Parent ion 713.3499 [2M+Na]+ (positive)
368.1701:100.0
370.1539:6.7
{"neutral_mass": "345.1801", "formula": "C17H23N5O3", "rdbe": "9", "instrument": "Bruker timsTOF Pro 2", "collision_energy": "40 eV", "ccs": "264.9"}
